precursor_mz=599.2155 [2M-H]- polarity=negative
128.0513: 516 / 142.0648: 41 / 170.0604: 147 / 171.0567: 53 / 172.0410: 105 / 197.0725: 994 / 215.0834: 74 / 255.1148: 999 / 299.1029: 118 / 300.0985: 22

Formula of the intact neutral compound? C16H16N2O4
Precursor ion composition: C32H31N4O8-
Annotate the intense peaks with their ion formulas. 255.1148 C15H15N2O2-; 197.0725 C12H9N2O-; 128.0513 C9H6N-
Molecular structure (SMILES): O=C(O)CC1COCCN1C(=O)c1ccc2ncccc2c1
Name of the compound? 2-[4-(quinoline-6-carbonyl)morpholin-3-yl]acetic acid
MS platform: Bruker timsTOF Pro 2
Energy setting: 60 eV
Collision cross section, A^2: 230.6
